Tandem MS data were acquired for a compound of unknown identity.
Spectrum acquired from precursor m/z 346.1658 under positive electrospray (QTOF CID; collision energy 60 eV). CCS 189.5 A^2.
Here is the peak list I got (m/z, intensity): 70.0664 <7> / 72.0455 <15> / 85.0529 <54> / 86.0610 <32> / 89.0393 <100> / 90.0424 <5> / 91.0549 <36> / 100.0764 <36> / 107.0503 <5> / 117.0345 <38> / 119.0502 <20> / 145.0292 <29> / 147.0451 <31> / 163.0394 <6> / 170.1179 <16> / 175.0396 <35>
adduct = [M+H]+
fragments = 117.0345 C8H5O+, 100.0764 C5H10NO+, 85.0529 C4H7NO+
diagnostic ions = 100.0764 = methylene-morpholinium
formula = C19H23NO5
rdbe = 9
smiles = CC(C)CC1COCCN1C(=O)COc1ccc2ccc(=O)oc2c1
